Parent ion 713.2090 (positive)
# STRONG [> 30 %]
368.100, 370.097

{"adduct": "[2M+Na]+", "formula": "C15H16ClN7O", "precursor_ion": "C30H32Cl2N14NaO2+", "instrument": "Bruker timsTOF Pro 2", "collision_energy": "40 eV", "ccs": "270.4"}
